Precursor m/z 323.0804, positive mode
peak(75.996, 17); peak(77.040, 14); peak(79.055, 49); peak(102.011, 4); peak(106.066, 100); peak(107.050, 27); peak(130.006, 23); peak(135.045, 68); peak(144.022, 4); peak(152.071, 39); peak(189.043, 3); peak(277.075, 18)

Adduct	[M+H]+
Formula	C15H15ClN2O4
Fragments	277.075 C14H14ClN2O2+; 152.071 C8H10NO2+; 135.045 C8H7O2+; 130.006 C5H5ClNO+; 107.050 C7H7O+; 106.066 C7H8N+; 79.055 C6H7+; 75.996 C2H3ClN+
Neutral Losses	CH2O2 (formic acid (or H2O + CO)) to 277.075
Smiles	Cc1noc(Cl)c1CCC(=O)NC(C(=O)O)c1ccccc1
Instrument	Bruker timsTOF Pro 2
Collision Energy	stepped 20/40/60 eV
